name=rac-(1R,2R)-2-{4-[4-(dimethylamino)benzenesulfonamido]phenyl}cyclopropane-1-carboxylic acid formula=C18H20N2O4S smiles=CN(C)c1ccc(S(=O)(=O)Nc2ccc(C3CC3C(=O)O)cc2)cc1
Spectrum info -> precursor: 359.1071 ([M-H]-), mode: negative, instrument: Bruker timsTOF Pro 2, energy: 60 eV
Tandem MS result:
{"mz_values": [63.9648, 104.0516, 106.0664, 117.0532, 120.0457, 120.0823, 130.0653, 131.0746, 132.0823, 168.0146, 170.0285, 176.0734, 184.0441, 184.0507, 195.0895, 235.1244, 259.0538, 299.0859, 300.0934, 343.0731], "intensity_values": [5, 6, 3, 3, 15, 6, 8, 22, 51, 18, 58, 3, 3, 3, 3, 63, 14, 100, 4, 3], "ann": ["", "C7H6N-", "C7H8N-", "", "", "C8H10N-", "C9H8N-", "C9H9N-", "C9H10N-", "", "C7H8NO2S-", "", "C8H10NO2S-", "", "", "", "C13H11N2O2S-", "C16H15N2O2S-", "C16H16N2O2S-", "C17H15N2O4S-"]}
Collision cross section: 194.8
